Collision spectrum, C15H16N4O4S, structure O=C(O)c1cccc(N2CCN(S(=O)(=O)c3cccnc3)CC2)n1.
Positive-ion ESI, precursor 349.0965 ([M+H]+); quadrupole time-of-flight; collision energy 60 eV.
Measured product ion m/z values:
strong (>30%): 78.0349 93.0455 105.0457 118.0532 119.0607 131.0599 133.0758 160.0875
Collision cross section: 177.2
